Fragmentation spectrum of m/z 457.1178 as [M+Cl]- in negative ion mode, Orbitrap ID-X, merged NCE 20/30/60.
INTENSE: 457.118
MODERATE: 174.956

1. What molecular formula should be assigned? C18H25F3N2O4S
2. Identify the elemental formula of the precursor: C18H25ClF3N2O4S-
3. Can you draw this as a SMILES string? COC1(CNC(=O)CCc2ccc(C(F)(F)F)cc2)CCN(S(C)(=O)=O)CC1
